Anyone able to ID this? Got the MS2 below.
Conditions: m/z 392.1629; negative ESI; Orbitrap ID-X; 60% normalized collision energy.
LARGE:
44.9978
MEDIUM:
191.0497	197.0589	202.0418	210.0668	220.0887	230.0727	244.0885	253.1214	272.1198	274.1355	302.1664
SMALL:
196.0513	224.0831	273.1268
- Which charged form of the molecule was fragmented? [M+HCOO]-
- State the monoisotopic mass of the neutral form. 347.1645
- Elemental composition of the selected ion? C19H23FN3O5-
- Annotate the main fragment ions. 274.1355 C18H16N3-; 210.0668 C12H8N3O-; 44.9978 CHO2-
- What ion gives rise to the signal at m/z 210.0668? C12H8N3O-
- Which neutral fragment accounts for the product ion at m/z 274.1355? CH7FO5
- Proposed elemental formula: C18H22FN3O3
- Ring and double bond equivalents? 9
- Chemical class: Quinolines and derivatives / Quinoline carboxylic acids
- Detected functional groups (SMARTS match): carboxylic acid; aniline nitrogen; benzene ring; pyridine; aryl fluoride
- Deduced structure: CCn1cc(C(=O)O)c(=O)c2c(N)c(F)c(NC3CCCCC3)cc21
